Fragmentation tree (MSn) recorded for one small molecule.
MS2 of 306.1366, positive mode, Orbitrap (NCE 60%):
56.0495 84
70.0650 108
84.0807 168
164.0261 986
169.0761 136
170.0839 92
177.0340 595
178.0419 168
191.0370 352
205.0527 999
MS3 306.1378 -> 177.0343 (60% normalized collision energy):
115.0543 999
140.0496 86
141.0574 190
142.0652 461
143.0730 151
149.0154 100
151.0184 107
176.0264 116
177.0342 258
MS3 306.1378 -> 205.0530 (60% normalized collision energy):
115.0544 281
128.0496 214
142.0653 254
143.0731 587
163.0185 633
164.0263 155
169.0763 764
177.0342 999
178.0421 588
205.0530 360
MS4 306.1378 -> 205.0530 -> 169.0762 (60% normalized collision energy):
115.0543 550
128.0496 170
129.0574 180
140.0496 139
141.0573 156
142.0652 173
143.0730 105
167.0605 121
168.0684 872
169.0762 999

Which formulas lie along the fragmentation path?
C16H21ClN3O+ -(C5H11NO)-> C11H10ClN2+ -(ClH)-> C11H9N2+
Fragmented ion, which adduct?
[M+H]+
Neutral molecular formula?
C16H20ClN3O
Putative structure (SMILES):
OCCCN1CCN(c2ccnc3cc(Cl)ccc23)CC1
Identify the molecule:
3-[4-(7-chloro-4-quinolinyl)-1-piperazinyl]-1-propanol
